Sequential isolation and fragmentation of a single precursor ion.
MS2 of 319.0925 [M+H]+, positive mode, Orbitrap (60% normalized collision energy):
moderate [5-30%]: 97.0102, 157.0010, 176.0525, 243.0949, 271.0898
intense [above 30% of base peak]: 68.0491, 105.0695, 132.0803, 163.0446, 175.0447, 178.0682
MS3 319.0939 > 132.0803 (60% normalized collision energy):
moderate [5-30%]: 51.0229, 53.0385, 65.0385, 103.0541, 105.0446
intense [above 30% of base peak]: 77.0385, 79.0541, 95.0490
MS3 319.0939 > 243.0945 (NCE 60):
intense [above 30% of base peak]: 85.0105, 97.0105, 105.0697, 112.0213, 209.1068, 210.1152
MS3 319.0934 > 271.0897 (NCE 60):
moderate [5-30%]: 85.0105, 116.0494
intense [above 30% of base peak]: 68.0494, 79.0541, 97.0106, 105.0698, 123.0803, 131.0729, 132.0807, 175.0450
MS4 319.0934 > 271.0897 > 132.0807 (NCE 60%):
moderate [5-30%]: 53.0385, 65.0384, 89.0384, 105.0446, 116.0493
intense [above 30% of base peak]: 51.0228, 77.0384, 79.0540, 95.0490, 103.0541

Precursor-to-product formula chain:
C16H19N2OS2+ -(C2H4OS)-> C14H15N2S+
C16H19N2OS2+ -(CH4S)-> C15H15N2OS+
- Which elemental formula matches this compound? C16H18N2OS2
- Structure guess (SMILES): CSc1nc2c(c(=O)n1-c1cc(C)cc(C)c1)SC(C)C2
